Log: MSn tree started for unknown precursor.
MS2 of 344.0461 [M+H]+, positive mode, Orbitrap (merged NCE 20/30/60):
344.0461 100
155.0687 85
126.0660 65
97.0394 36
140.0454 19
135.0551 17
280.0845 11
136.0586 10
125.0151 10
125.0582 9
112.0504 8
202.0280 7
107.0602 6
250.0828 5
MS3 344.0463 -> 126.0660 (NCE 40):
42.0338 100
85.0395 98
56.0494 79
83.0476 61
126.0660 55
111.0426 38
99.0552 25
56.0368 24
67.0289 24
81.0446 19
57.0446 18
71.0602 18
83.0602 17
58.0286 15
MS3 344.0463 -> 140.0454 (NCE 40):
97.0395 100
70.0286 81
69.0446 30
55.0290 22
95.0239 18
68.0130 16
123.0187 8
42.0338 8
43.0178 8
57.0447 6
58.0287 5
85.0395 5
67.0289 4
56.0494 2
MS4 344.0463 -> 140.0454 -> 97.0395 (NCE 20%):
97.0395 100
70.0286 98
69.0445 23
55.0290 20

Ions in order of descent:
C13H15ClN3O4S+ -(C8H7ClO3S)-> C5H8N3O+
C13H15ClN3O4S+ -(C8H9ClO2S)-> C5H6N3O2+ -(CHNO)-> C4H5N2O+
- Anyone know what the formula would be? C13H14ClN3O4S
- Translate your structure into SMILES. COc1ncc(NS(=O)(=O)Cc2cccc(Cl)c2)c(OC)n1
